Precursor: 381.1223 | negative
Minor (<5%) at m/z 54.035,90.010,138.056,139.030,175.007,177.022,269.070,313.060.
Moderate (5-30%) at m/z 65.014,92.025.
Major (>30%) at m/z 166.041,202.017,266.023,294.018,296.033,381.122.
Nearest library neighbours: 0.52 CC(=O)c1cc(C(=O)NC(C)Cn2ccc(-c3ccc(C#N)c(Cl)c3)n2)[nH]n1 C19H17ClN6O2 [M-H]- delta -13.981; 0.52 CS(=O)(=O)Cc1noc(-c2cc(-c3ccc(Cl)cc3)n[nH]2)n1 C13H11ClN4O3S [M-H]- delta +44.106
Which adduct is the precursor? [M-H]-
Neutral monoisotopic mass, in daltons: 382.1309
Which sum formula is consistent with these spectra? C19H19ClN6O
Any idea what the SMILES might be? c1(OC(C)CN(C)C)nc(Nc2cc3cccc(Cl)c3cn2)cnc1C#N
MS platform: Orbitrap ID-X, MSn scans merged into one pseudo-MS2
Energy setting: NCE 20/40/45/60 merged
